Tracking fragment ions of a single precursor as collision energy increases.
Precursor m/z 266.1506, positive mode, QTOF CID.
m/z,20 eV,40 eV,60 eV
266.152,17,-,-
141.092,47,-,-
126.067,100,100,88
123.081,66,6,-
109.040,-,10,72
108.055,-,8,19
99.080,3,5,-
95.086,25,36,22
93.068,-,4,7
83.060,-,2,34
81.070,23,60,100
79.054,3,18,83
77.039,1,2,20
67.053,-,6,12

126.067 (C5H8N3O+) dominates at low energy and 81.070 (C6H9+) at high energy.
How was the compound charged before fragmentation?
[M+H]+
Which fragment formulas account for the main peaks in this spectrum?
141.092 C8H13O2+; 126.067 C5H8N3O+; 123.081 C8H11O+; 109.040 C5H5N2O+; 108.055 C5H6N3+; 95.086 C7H11+; 83.060 C4H7N2+; 81.070 C6H9+
What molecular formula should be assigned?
C13H19N3O3
SMILES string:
Cc1cc(NC(=O)CCC2CCC(C)O2)nc(=O)[nH]1
